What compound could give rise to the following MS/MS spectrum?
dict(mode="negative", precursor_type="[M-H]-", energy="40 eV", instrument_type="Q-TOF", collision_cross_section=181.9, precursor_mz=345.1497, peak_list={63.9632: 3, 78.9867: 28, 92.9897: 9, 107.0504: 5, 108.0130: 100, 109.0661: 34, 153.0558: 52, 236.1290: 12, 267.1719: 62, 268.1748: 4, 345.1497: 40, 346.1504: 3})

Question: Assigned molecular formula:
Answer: C15H26N2O5S
Question: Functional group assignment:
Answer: carboxylic acid, amide, sulfonamide, piperidine
Question: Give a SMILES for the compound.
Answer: CN(C1CCN(C(=O)C2CCCC(C(=O)O)C2)CC1)S(C)(=O)=O
